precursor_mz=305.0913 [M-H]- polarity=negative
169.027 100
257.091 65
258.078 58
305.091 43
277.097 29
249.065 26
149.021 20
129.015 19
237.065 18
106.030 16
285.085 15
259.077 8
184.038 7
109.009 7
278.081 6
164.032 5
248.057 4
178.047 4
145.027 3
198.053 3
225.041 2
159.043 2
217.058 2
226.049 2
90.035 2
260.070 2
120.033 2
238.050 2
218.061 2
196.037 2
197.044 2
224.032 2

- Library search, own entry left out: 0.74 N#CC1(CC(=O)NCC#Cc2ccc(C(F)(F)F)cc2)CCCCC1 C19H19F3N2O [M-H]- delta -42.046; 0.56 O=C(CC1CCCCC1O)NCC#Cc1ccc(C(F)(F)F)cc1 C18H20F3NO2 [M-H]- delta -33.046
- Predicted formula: C16H13F3N2O
- Give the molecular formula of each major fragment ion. 277.097 C15H12F3N2-; 249.065 C13H8F3N2-; 169.027 C9H4F3-
- Mass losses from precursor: CO (carbon monoxide) to 277.097
- What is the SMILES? N#CC1(CC(=O)NCC#Cc2ccc(C(F)(F)F)cc2)CC1
- MS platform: Bruker timsTOF Pro 2
- Energy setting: 20/40/60 eV combined
- CCS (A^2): 169.9
